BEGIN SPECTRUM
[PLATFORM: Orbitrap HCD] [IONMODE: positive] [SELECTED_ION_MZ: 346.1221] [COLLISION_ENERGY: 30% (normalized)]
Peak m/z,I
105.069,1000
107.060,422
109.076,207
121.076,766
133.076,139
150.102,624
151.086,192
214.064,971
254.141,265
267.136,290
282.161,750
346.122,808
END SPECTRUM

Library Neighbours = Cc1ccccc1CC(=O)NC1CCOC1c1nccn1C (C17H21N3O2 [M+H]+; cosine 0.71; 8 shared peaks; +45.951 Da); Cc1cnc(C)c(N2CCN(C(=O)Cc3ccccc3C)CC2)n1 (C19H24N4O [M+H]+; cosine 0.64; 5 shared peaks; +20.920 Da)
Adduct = [M+H]+
Formula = C17H19N3O3S
Fragments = 267.136 C16H17N3O+; 214.064 C8H12N3O2S+; 150.102 C8H12N3+; 121.076 C7H9N2+; 105.069 C8H9+
Smiles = CC(C(=O)Nc1ccc2c(c1)N(C)S(=O)(=O)N2C)c1ccccc1
